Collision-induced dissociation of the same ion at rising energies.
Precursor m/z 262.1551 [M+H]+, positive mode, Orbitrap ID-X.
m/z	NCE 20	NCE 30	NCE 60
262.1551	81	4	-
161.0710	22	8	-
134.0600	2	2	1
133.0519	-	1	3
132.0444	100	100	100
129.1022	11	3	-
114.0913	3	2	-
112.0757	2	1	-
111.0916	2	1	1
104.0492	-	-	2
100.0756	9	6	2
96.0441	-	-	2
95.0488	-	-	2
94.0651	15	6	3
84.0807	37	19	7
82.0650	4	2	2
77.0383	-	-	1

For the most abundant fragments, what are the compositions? 161.0710 C9H9N2O+, 132.0444 C8H6NO+, 129.1022 C6H13N2O+, 94.0651 C6H8N+, 84.0807 C5H10N+. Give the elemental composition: C14H19N3O2. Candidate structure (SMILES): CN1CCC(O)(CNCc2cc3cnccc3o2)C1.
